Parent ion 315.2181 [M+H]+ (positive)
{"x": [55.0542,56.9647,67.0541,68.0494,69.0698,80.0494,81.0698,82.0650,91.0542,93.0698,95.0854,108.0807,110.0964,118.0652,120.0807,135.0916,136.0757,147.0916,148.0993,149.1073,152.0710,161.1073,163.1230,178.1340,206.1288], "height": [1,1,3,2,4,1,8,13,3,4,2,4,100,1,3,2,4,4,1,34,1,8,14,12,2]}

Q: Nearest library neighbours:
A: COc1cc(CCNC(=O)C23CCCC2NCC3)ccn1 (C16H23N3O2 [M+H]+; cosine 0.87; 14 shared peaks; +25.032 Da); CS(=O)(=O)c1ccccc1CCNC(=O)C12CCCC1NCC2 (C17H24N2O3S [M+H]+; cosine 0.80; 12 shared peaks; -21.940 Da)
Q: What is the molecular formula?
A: C18H26N4O
Q: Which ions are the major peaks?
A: 178.1340 C10H16N3+, 163.1230 C10H15N2+, 161.1073 C10H13N2+, 149.1073 C9H13N2+, 136.0757 C8H10NO+, 110.0964 C7H12N+, 82.0650 C5H8N+, 81.0698 C6H9+
Q: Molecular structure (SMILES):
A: CN(C)c1nccc2c1CN(C(=O)C13CCCC1NCC3)CC2
Q: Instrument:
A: Orbitrap ID-X
Q: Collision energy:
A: NCE 60
